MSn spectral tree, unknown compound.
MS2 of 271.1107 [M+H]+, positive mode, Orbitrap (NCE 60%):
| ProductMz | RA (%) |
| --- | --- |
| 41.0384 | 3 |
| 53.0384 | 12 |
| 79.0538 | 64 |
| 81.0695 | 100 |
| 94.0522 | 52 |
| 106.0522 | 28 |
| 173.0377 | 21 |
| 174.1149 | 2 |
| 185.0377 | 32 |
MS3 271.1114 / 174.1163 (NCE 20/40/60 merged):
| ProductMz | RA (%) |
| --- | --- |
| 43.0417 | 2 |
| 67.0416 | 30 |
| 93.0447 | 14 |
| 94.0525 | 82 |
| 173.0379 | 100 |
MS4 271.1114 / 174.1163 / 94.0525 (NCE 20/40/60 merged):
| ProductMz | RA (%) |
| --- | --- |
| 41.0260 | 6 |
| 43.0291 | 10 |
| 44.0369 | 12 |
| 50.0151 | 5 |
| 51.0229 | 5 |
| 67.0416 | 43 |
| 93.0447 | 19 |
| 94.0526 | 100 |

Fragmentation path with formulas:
C12H19N2O3S+, minus CH5O3S gives C11H14N2+, minus C6H8 gives C5H6N2+
Question: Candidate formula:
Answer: C12H18N2O3S
Question: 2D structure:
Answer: CS(=O)(=O)c1ccc(NCC2(O)CCCC2)nc1
